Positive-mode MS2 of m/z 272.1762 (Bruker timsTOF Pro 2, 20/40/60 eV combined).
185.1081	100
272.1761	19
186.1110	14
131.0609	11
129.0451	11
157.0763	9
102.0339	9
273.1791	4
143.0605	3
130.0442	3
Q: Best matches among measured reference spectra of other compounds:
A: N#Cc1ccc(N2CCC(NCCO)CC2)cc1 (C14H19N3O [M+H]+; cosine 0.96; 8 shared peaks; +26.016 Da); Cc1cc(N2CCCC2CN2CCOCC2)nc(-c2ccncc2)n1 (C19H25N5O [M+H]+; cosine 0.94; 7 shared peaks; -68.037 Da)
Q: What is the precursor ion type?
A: [M+H]+
Q: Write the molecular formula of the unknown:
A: C16H21N3O
Q: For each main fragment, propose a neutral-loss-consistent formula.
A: 185.1081 C12H13N2+; 131.0609 C8H7N2+; 129.0451 C8H5N2+
Q: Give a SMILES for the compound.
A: N#Cc1ccc(N2CCC(NC3CC(O)C3)CC2)cc1
